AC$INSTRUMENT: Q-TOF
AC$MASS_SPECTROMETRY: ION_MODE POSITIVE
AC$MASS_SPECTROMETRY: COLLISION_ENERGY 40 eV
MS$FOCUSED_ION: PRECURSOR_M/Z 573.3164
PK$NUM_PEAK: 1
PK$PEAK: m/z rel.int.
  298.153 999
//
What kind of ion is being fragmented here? [2M+Na]+
Which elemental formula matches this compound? C15H21N3O2
